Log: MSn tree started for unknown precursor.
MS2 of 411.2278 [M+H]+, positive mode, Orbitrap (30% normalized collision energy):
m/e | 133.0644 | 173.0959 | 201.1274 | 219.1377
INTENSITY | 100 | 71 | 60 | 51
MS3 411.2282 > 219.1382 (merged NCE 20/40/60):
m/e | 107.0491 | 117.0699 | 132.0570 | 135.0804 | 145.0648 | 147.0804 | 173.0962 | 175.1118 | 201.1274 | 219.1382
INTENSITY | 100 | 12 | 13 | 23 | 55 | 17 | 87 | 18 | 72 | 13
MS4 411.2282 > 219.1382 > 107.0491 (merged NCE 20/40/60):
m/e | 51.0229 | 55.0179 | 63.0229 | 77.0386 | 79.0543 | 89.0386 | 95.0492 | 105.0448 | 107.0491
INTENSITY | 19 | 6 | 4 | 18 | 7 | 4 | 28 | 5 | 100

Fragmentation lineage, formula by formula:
C24H31N2O4+ -(C10H12N2O2)-> C14H19O2+ -(C7H12O)-> C7H7O+
1. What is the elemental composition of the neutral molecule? C24H30N2O4
2. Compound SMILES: CCOc1ccc(C2(CNC(=O)NC3CCc4c(O)cccc43)CCOCC2)cc1
